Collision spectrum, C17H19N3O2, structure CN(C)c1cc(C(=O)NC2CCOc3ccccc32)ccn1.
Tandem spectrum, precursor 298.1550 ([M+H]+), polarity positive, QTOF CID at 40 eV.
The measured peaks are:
105.0704 = 0.029 / 121.0762 = 0.031 / 122.0479 = 0.055 / 123.0557 = 0.127 / 133.0654 = 0.027
150.0667 = 0.036 / 151.0745 = 0.166 / 164.0824 = 0.137 / 166.0981 = 1.000
CCS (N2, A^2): 179.5
